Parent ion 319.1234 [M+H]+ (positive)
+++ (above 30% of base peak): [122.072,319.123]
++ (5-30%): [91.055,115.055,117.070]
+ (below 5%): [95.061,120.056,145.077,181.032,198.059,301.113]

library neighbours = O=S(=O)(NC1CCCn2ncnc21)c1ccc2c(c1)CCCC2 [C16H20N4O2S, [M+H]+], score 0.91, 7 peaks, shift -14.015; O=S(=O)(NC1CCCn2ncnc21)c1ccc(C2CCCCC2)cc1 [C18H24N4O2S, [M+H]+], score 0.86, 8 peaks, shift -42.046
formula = C15H18N4O2S
precursor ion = C15H19N4O2S+
smiles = O=S(=O)(NC1CCCn2ncnc21)c1ccc2c(c1)CCC2
instrument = Bruker timsTOF Pro 2
collision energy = 20/40/60 eV combined
